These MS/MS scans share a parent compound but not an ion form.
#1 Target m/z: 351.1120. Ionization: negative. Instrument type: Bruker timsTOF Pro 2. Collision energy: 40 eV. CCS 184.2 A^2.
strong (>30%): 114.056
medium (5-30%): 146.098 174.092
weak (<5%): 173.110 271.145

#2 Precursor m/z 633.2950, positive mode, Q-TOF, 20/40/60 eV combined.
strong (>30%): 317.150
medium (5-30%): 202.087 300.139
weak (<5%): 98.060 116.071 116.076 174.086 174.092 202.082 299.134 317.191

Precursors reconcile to 316.1426 from 351.1120 as [M+Cl]-, 316.1439 from 633.2950 as [2M+H]+.
{"formula": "C17H20N2O4", "fragments": "from the [M+Cl]- precursor, 174.092 C11H12NO-, 146.098 C10H12N-, 114.056 C5H8NO2-", "smiles": "Cc1ccc(N2CCC(C(=O)N3CCC(C(=O)O)C3)C2=O)cc1"}
